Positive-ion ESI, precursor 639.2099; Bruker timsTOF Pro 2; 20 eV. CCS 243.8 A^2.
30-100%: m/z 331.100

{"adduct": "[2M+Na]+", "formula": "C11H15F3N4O3", "precursor_ion": "C22H30F6N8NaO6+"}
